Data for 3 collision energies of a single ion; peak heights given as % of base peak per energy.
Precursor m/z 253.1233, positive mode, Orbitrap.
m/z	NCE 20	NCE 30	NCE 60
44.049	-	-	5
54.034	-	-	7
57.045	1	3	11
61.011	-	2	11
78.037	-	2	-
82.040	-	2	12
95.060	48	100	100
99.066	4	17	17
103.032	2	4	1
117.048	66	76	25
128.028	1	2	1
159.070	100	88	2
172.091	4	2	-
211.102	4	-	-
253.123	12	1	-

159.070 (C5H11N4S+) dominates at low energy and 95.060 (C5H7N2+) at high energy.
{"adduct": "[M+H]+", "fragments": "159.070 C5H11N4S+; 117.048 C4H9N2S+; 99.066 C3H7N4+; 95.060 C5H7N2+; 82.040 C3H4N3+; 61.011 C2H5S+; 57.045 C2H5N2+", "formula": "C10H16N6S", "name": "cimetidine", "smiles": "CN=C(NC#N)NCCSCc1nc[nH]c1C"}
